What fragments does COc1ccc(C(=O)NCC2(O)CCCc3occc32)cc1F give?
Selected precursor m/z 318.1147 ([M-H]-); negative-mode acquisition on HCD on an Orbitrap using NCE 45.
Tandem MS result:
- TALL [>30%]: 95.030 [C6H4F-]	111.024	123.044 [C7H7O2-]	125.040	135.044 [C8H7O2-]	138.012	166.030	224.072
